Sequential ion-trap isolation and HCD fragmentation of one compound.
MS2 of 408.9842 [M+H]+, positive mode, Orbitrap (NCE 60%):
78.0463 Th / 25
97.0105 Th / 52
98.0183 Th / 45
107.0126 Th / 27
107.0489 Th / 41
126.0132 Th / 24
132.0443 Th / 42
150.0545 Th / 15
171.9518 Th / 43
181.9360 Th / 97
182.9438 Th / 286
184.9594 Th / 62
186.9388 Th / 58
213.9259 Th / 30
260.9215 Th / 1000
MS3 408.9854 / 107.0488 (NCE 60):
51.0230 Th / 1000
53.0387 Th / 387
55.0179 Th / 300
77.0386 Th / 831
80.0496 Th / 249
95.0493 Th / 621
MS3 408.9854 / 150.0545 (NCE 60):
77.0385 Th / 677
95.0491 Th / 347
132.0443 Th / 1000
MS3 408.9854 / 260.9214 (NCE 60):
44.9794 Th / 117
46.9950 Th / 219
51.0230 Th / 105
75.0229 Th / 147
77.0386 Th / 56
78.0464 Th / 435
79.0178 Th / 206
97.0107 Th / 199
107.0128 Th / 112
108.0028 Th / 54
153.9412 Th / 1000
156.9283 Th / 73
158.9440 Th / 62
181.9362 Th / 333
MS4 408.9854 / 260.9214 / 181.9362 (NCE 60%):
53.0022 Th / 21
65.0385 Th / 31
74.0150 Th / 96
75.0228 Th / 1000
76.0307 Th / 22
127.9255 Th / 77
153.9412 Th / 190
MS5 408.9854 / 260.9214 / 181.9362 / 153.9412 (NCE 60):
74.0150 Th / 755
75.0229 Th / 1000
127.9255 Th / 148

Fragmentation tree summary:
C16H14BrN2O4S+, minus C8H8N2O gives C8H6BrO3S+, minus CH3O2S gives C7H3BrO+, minus CO gives C6H3Br+
1. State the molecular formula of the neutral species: C16H13BrN2O4S
2. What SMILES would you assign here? CS(=O)(=O)c1ccc(Br)c(C(=O)Nc2ccc3c(c2)C(=O)NC3)c1
